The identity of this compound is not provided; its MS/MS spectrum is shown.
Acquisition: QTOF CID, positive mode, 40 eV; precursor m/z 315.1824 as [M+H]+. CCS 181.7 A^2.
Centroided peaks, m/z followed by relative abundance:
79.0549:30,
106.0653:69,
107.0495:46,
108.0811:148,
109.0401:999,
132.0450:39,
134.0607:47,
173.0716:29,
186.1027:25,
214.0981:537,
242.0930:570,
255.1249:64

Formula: C17H22N4O2
From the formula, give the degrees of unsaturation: 9
Resolved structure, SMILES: Cc1ccc(NC(=O)c2cn[nH]c2C)cc1C(=O)N(C)C(C)C
